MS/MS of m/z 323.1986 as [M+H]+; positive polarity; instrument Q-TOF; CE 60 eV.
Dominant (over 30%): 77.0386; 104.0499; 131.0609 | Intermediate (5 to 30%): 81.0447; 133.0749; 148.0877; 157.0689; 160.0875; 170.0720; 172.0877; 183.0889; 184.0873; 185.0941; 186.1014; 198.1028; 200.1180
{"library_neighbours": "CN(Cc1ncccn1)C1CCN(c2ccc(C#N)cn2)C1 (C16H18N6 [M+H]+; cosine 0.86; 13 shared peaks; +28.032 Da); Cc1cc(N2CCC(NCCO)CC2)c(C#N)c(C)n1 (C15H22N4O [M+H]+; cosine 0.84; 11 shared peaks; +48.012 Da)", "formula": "C18H22N6", "fragments": "172.0877 C10H10N3+, 131.0609 C8H7N2+, 104.0499 C7H6N+", "rdbe": "11", "smiles": "Cc1cc(N2CCC(N(C)Cc3ncccn3)C2)c(C#N)c(C)n1", "name": "2,6-dimethyl-4-(3-{methyl[(pyrimidin-2-yl)methyl]amino}pyrrolidin-1-yl)pyridine-3-carbonitrile"}
